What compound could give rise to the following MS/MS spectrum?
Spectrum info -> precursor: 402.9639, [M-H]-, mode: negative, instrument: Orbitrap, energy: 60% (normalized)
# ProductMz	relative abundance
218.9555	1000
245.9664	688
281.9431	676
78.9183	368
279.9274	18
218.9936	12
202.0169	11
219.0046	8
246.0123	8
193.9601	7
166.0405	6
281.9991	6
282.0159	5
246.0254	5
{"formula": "C13H14BrClN4O2S", "smiles": "CCCNS(=O)(=O)Nc1ncnc(Cl)c1-c1ccc(Br)cc1"}
